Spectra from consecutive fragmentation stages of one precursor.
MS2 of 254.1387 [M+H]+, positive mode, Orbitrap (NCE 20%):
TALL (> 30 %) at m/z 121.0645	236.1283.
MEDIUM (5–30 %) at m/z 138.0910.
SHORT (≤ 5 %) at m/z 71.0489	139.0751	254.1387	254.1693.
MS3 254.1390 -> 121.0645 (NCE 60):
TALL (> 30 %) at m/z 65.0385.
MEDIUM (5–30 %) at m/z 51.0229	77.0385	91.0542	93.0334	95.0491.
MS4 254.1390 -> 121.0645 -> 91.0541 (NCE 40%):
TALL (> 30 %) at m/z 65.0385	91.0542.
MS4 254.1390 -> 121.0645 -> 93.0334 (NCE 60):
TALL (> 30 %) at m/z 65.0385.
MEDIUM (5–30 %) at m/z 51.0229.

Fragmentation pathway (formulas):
C13H20NO4+ -(C5H11NO3)-> C8H9O+ -(CH2O)-> C7H7+
C13H20NO4+ -(C5H11NO3)-> C8H9O+ -(C2H4)-> C6H5O+
Identify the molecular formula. C13H19NO4. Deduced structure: O=C(NC1C2CCC(C2)C1C(=O)O)C1CCCO1.
